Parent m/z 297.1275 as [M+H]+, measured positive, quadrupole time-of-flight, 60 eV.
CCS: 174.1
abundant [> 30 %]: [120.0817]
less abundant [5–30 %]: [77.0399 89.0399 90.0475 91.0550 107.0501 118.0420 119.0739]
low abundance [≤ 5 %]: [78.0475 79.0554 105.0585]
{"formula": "C14H20N2O3S", "smiles": "N1(Cc2ccc(C(=O)NC)cc2)CCCS(=O)(=O)CC1"}
